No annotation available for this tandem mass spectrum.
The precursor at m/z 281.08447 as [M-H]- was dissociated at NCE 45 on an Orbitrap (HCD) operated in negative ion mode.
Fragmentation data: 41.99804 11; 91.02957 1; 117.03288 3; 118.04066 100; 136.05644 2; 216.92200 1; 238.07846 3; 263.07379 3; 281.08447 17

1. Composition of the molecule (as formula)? C15H11FN4O
2. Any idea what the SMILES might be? n1ccc(C(=O)N2CCc3ccc(F)cc32)c2[nH]cnc12
